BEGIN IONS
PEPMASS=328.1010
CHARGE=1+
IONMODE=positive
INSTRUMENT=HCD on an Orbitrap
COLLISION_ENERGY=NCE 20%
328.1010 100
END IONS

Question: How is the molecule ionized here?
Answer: [M+H]+
Question: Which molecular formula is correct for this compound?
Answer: C18H15ClFN3
